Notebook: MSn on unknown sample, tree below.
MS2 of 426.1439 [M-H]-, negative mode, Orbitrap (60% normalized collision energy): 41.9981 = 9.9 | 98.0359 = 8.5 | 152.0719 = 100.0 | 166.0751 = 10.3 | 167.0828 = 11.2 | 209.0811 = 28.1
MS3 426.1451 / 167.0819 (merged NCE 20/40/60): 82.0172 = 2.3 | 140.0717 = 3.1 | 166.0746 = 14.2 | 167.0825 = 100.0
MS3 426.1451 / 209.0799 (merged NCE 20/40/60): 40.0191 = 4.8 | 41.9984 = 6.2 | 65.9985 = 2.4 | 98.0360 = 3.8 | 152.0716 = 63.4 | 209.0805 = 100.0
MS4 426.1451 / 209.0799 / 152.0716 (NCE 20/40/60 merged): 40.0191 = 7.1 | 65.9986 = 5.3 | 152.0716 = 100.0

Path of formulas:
C20H20F4N3O3-, minus C12H9F4NO gives C8H11N2O2-
{"formula": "C20H21F4N3O3", "smiles": "O=C(NCC1(c2cc(F)cc(C(F)(F)F)c2)CC1)Nc1cc(C2CCOCC2)on1"}
